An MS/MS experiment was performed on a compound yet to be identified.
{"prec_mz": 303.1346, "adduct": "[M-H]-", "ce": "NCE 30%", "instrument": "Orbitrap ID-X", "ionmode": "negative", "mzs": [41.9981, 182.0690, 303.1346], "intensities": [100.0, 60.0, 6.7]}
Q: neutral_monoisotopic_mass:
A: 304.1423
Q: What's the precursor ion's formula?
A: C16H19N2O4-
Q: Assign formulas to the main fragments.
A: 182.0690 C8H10N2O3-, 41.9981 CNO-
Q: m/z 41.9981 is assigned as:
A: CNO-
Q: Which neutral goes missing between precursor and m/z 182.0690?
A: C8H9O
Q: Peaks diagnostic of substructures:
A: 41.9981 = cyanate
Q: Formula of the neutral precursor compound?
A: C16H20N2O4
Q: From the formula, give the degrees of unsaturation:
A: 8
Q: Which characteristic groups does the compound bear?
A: imide; methoxy; urea; benzene ring
Q: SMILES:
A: COc1cccc(CC2NC(=O)N(C3CCOC3C)C2=O)c1
